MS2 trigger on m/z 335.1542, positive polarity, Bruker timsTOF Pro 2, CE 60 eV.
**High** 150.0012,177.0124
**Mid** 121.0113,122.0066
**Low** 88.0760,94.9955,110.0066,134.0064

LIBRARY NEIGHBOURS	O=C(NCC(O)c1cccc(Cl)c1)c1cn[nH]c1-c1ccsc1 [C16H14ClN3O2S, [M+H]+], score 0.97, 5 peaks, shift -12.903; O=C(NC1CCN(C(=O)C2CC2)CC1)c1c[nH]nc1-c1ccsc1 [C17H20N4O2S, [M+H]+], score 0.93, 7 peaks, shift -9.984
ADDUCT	[M+H]+
CANDIDATE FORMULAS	C13H23FN4O3S (-1.7 ppm), C16H22N4O2S (+1.7 ppm), C10H24F2N4O4S (-5.1 ppm), C15H24ClF5 (-5.2 ppm); 55 CHNOPSFCl formulas within 10 ppm
FORMULA	C16H22N4O2S
FRAGMENTS	177.0124 C8H5N2OS+; 134.0064 C7H4NS+
SMILES	CC(C)(CNC(=O)c1c[nH]nc1-c1ccsc1)N1CCOCC1
